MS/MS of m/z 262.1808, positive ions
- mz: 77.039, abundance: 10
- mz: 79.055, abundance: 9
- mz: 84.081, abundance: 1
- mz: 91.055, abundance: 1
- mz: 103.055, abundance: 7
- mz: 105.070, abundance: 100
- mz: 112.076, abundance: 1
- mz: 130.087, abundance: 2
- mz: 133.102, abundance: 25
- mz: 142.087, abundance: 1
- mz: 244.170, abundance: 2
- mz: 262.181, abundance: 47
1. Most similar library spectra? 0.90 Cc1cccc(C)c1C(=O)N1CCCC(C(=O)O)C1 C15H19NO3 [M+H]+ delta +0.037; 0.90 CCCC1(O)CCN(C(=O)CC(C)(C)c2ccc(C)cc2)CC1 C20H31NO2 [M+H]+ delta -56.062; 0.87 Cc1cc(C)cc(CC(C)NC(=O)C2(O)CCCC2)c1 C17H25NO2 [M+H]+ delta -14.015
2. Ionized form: [M+H]+
3. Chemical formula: C16H23NO2
4. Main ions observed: 133.102 C10H13+; 105.070 C8H9+; 103.055 C8H7+; 79.055 C6H7+; 77.039 C6H5+
5. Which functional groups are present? carboxylic acid; tertiary amine; benzene ring; piperidine
6. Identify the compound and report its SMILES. c1cc(C(C)CN2CCCC(C(=O)O)C2)ccc1C
7. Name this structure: (3R)-1-[2-(4-methylphenyl)propyl]piperidine-3-carboxylic acid
8. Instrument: Bruker timsTOF Pro 2
9. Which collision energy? stepped 20/40/60 eV
10. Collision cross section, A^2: 161.4
